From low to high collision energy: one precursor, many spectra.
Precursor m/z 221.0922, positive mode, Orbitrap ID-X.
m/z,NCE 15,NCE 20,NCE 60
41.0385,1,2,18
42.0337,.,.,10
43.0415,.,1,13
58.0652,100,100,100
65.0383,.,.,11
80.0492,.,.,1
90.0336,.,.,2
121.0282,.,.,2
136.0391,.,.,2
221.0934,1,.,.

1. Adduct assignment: [M+H]+
2. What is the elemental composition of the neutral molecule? C11H12N2O3
3. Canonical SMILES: O=C(Nc1cccc(C(=O)O)c1)NC1CC1
